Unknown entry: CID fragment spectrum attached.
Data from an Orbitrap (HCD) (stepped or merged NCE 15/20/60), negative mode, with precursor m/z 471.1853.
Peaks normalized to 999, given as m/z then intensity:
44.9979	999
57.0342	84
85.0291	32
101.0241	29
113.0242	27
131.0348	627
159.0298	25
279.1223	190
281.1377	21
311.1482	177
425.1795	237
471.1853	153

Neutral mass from [M+HCOO]-: 471.1853 - 44.9982 = 426.1871 Da.
Neutral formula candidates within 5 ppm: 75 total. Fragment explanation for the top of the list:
C18H30N6O2S2 -0.2 ppm, 100%
C20H33F3O2S2 -0.7 ppm, 100%
C18H22N10O3 -1.3 ppm, 100%
C25H30O4S +1.4 ppm, 100%
C21H30O9 -4.4 ppm, 100%
Coverage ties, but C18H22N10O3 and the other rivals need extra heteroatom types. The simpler C21H30O9 is right (-4.4 ppm; RDBE 7).
Annotated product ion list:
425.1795 C21H29O9-, loss of formic acid from the adduct (CH2O2)
311.1482 C16H23O6-, loss of C6H8O5
279.1223 C15H19O5-, loss of C7H12O6
131.0348 C5H7O4-, loss of C17H24O7
85.0291 C4H5O2-, loss of C18H26O9
57.0342 C3H5O-, loss of C19H26O10
44.9979 CHO2-, loss of C21H30O9
Everything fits C=C(C(=O)OC1CC2(C)C(O)CCC(C=O)C2C(O)C1C(=C)C(=O)OC)C(O)CO, a C21H30O9 molecule.
Which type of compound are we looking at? Lipids and lipid-like molecules > Prenol lipids > Sesquiterpenoids
